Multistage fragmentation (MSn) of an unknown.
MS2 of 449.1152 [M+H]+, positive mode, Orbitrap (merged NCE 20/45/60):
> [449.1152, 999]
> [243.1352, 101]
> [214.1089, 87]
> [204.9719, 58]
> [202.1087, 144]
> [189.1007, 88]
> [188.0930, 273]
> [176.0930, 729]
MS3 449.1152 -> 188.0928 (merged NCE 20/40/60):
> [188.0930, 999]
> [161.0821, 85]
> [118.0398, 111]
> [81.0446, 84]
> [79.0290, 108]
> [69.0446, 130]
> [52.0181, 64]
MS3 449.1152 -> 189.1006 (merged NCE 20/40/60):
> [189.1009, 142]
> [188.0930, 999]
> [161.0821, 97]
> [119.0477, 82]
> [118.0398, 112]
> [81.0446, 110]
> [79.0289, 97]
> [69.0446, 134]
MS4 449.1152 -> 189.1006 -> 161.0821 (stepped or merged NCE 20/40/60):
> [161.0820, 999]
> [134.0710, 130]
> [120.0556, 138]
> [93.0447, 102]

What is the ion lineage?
C19H22ClN6O3S+ -(C10H12ClNO3S)-> C9H10N5+
C19H22ClN6O3S+ -(C10H11ClNO3S)-> C9H11N5+ -(CH2N)-> C8H9N4+
formula: C19H21ClN6O3S
smiles: COc1ccc(S(=O)(=O)N2CCN(c3cc(-n4cccn4)nc(C)n3)CC2)cc1Cl
